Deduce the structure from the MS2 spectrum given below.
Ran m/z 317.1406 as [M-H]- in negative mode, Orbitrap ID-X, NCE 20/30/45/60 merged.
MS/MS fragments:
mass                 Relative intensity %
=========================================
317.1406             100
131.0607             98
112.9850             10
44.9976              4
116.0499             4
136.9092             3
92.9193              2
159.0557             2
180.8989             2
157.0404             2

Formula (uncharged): C19H18N4O. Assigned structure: O=C(NCCn1ccc2ccccc21)Nc1c[nH]c2ccccc12.
